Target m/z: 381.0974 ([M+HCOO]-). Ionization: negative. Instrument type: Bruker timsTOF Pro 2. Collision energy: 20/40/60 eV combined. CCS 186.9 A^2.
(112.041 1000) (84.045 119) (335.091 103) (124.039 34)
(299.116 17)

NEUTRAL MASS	336.0989
FORMULA	C15H17ClN4O3
FRAGMENTS	335.091 C15H16ClN4O3-, 124.039 C6H6NO2-, 112.041 C5H6NO2-, 84.045 C4H6NO-
NEUTRAL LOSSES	CH2O2 (formic acid from the adduct) to 335.091
NAME	1-[1-(5-chloropyridine-3-carbonyl)azetidin-3-yl]-N-methyl-5-oxopyrrolidine-3-carboxamide
SMILES	CNC(=O)C1CC(=O)N(C2CN(C(=O)c3cncc(Cl)c3)C2)C1
